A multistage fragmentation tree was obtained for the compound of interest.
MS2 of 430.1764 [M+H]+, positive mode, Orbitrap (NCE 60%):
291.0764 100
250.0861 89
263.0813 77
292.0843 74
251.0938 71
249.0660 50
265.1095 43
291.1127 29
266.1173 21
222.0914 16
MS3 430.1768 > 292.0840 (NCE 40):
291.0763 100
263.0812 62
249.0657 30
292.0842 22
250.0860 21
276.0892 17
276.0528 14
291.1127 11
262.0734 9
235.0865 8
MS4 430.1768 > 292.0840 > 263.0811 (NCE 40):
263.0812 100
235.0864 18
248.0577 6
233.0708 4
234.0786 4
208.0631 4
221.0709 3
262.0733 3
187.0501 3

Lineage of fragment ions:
C25H24N3O4+ -(C8H12NO)-> C17H12N2O3+ -(CHO)-> C16H11N2O2+
Provide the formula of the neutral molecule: C25H23N3O4
Molecular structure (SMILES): COc1ccc(-c2cc(C(=O)NN=C(C)c3ccc(C)o3)c3ccccc3n2)c(OC)c1
